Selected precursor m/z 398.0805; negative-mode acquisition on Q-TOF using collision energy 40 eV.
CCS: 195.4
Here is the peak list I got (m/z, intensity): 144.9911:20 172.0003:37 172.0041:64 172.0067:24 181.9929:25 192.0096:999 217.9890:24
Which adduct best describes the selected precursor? [M-H]-. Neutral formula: C17H16F3N3O3S. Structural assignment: Cc1noc(C)c1CNC(=O)CC1Sc2ccc(C(F)(F)F)cc2NC1=O.
